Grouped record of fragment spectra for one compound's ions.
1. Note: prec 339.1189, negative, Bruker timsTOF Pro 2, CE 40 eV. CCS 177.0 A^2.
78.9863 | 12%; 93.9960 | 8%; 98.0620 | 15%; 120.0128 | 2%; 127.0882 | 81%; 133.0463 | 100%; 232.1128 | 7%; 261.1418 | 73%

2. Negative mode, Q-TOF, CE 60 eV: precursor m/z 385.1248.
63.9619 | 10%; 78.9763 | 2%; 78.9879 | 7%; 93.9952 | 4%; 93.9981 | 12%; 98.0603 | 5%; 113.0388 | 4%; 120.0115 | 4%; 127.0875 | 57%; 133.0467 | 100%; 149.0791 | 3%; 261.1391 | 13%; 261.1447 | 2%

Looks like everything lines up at 340.1262 from 339.1189 as [M-H]-; 340.1266 from 385.1248 as [M+HCOO]- neutral.
Q: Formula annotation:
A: C16H21FN2O3S
Q: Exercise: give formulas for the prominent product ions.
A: from the [M+HCOO]- precursor, 261.1391 C15H18FN2O-; 133.0467 C9H6F-; 127.0875 C6H11N2O-; 93.9981 CH4NO2S-; 63.9619 O2S-
Q: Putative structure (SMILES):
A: CS(=O)(=O)N1CCCC(C(=O)NC2CCc3cc(F)ccc32)C1
